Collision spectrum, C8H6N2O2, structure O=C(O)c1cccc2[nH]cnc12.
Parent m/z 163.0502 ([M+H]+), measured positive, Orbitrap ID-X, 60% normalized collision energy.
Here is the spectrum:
63.0227  11 | 81.0332  3 |
90.0336  100 | 107.0602  4 |
108.0443  2 | 117.0445  79 |
135.0552  23 | 163.0503  10
